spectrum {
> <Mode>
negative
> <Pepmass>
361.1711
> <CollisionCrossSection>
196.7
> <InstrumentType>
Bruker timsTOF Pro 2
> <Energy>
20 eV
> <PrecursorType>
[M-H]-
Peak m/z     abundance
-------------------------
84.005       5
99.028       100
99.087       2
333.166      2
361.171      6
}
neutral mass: 362.1776
candidate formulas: C18H23F5N2 (+0.7 ppm), C18H26N4O2S (+2.0 ppm), C17H30O6S (+5.7 ppm), C22H28ClFO (-8.0 ppm), C15H27F5N2S (-8.7 ppm); 61 CHNOPSFCl formulas within 10 ppm
formula: C18H26N4O2S
precursor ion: C18H25N4O2S-
smiles: CC(C)c1nnsc1C(=O)NC1CCN(C(=O)C23CCCC2C3)CC1
